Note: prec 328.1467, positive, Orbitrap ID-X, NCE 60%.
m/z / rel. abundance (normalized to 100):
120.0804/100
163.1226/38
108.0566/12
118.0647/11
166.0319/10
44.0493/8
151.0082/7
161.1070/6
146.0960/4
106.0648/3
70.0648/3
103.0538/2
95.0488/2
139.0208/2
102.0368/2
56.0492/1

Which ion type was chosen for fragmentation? [M+H]+
What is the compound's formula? C18H21N3OS
Give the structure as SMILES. COc1ccc(NC(=S)N2CCN(c3ccccc3)CC2)cc1
